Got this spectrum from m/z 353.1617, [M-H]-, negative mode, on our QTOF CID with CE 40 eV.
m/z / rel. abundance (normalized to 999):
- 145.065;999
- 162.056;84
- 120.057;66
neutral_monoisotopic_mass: 354.1692. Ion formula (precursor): C19H21N4O3-. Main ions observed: 145.065 C10H9O-, 120.057 C6H6N3-. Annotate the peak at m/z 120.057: C6H6N3-. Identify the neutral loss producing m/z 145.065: C9H12N4O2. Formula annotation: C19H22N4O3. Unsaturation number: 11. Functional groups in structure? amide, benzene ring, furan. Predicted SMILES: Cc1cc2cc(C(=O)N(C)CC3OCCC3c3ncn[nH]3)oc2cc1C. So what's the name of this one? N,5,6-trimethyl-N-{[(2S,3S)-3-(1H-1,2,4-triazol-5-yl)oxolan-2-yl]methyl}-1-benzofuran-2-carboxamide.
